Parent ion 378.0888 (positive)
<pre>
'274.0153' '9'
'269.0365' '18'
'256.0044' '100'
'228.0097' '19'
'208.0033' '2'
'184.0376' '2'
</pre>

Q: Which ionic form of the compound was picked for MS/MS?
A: [M+H]+
Q: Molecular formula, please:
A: C18H14F3N3OS
Q: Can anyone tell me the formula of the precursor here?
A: C18H15F3N3OS+
Q: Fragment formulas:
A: 269.0365 C12H8F3N2S+; 256.0044 C11H5F3NOS+; 228.0097 C10H5F3NS+
Q: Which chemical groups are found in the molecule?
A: amide, benzene ring, pyridine, thiazole, trifluoromethyl
Q: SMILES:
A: Cc1cccc(N(C)C(=O)c2csc(-c3cccc(C(F)(F)F)c3)n2)n1
Q: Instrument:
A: Bruker timsTOF Pro 2
Q: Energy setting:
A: 40 eV
Q: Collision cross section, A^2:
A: 187.3
